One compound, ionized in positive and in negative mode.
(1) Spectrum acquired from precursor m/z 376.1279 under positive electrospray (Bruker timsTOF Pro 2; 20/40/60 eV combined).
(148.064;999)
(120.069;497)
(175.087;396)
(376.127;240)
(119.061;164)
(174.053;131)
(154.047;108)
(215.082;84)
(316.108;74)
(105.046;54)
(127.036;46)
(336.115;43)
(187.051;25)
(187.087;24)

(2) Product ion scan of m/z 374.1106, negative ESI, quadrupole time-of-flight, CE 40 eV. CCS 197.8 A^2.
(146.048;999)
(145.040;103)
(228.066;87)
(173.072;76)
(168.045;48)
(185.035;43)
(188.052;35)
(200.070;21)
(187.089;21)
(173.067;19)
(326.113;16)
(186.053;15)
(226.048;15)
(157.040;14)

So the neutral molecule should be 375.1206 from 376.1279 as [M+H]+, 375.1179 from 374.1106 as [M-H]-.
Formula	C19H16F3N3O2
Fragments	from the [M-H]- precursor, 228.066 C11H9F3NO-, 173.072 C10H9N2O-, 168.045 C11H6NO-, 146.048 C8H6N2O-, 145.040 C8H5N2O-
Name	5-({2-oxo-1-[2-(trifluoromethyl)phenyl]pyrrolidin-3-yl}amino)-2,3-dihydro-1H-indol-2-one
Smiles	c1cc(NC2CCN(c3ccccc3C(F)(F)F)C2=O)cc2c1NC(=O)C2
